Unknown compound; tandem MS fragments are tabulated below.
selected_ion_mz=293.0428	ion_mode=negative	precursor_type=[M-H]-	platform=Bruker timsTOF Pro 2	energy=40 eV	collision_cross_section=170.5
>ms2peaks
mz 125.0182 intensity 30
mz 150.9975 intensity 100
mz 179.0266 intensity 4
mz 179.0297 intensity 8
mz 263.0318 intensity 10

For [M-H]- the neutral molecule weighs 293.0428 + 1.0073 = 294.0501.
Formula: C13H14N2O2S2, +1.4 ppm, RDBE 8 (one of 68 candidates at 10 ppm).
Taking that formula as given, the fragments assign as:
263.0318 C12H11N2OS2-, loss of formaldehyde (CH2O)
150.9975 C6H3N2OS-, loss of C7H10OS
125.0182 C5H5N2S-, loss of C8H8O2S
What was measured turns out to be CCc1ccsc1C(=O)Nc1nc2c(s1)COCC2, i.e. C13H14N2O2S2.
